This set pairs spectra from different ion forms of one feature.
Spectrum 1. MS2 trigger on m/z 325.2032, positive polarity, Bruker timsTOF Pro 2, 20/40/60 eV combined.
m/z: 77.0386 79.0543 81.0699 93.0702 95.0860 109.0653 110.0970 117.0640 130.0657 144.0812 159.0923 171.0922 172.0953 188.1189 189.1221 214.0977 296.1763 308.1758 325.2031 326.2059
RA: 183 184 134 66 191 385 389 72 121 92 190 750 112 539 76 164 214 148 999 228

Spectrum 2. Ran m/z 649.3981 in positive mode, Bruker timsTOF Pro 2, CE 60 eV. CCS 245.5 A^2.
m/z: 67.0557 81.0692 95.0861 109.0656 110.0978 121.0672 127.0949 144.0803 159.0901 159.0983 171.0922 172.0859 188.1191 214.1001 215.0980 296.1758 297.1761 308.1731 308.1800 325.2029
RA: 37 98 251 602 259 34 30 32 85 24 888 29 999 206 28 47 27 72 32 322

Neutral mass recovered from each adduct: 324.1959 from 325.2032 as [M+H]+, 324.1954 from 649.3981 as [2M+H]+.
formula: C19H24N4O
fragments: from the [M+H]+ precursor, 296.1763 C18H22N3O+, 188.1189 C11H14N3+, 171.0922 C11H11N2+, 110.0970 C7H12N+, 109.0653 C7H9O+
smiles: O=C(NCCc1ccnn1-c1ccccc1)C1NCC12CCCC2
name: N-[2-(1-phenyl-1H-pyrazol-5-yl)ethyl]-2-azaspiro[3.4]octane-1-carboxamide
